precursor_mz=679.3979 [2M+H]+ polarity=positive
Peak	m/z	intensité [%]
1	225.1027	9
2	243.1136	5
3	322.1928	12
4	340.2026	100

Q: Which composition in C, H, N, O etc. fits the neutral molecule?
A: C20H25N3O2
Q: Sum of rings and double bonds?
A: 10
Q: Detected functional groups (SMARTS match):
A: amide; alcohol; benzene ring; pyrazole
Q: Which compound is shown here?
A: N-[(1S,2S)-2-hydroxycyclohexyl]-1-(2-methylphenyl)-1H,4H,5H,6H-cyclopenta[c]pyrazole-3-carboxamide
Q: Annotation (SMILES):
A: Cc1ccccc1-n1nc(C(=O)NC2CCCCC2O)c2c1CCC2
Q: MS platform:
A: Bruker timsTOF Pro 2
Q: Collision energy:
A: 40 eV
Q: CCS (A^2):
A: 259.6
